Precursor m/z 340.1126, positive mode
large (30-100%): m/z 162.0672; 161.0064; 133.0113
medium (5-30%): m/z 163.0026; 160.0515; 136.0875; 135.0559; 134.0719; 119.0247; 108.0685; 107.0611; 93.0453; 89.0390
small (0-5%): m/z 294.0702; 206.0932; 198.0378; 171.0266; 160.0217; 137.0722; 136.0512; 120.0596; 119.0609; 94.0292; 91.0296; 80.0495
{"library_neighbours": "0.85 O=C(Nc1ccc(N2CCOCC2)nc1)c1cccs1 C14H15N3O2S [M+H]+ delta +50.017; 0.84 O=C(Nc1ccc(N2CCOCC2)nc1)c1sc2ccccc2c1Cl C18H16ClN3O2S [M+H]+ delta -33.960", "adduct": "[M+H]+", "candidate_formulas": "C10H21F4N3OS2 (-2.6 ppm), C18H17N3O2S (+3.5 ppm), C15H21N3O2S2 (-6.5 ppm), C12H20Cl2FN5O (+7.2 ppm); 73 CHNOPSFCl formulas within 10 ppm", "formula": "C18H17N3O2S", "groups": "amide, benzene ring, pyridine, morpholine, thiophene", "smiles": "O=C(Nc1ccc(N2CCOCC2)nc1)c1cc2ccccc2s1", "instrument": "Bruker timsTOF Pro 2", "collision_energy": "60 eV", "ccs": "188.0"}
